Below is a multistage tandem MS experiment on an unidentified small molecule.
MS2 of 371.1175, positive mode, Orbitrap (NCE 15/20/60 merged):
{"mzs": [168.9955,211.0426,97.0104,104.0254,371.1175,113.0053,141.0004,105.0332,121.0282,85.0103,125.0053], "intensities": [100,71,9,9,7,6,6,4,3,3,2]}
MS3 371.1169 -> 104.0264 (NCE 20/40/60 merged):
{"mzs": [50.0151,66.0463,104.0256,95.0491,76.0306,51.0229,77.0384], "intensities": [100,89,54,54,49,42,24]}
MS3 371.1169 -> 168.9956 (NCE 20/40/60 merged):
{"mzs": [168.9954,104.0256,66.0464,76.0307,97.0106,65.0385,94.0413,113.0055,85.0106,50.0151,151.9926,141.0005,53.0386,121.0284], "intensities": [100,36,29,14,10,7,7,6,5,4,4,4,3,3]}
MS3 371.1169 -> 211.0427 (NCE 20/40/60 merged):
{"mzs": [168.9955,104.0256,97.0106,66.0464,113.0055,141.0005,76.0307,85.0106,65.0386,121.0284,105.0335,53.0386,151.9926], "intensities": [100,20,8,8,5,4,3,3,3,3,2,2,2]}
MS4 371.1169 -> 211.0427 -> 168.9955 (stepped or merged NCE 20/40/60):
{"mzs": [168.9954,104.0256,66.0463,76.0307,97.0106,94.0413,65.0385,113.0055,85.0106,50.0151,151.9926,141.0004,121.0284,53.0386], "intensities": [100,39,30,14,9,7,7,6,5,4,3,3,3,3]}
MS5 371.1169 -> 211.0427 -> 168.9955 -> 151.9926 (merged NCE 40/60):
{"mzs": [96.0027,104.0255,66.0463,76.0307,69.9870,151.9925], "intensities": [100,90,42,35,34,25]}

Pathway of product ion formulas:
C18H19N4O3S+ -(C11H15N4O2S)-> C7H4O+
C18H19N4O3S+ -(C11H14N4)-> C7H5O3S+
C18H19N4O3S+ -(C8H8N4)-> C10H11O3S+ -(C3H6)-> C7H5O3S+ -(HO)-> C7H4O2S+
- Adduct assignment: [M+H]+
- Neutral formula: C18H18N4O3S
- Inferred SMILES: CC(C)S(=O)(=O)c1ccccc1C(=O)Nc1cccc(-c2ncn[nH]2)c1
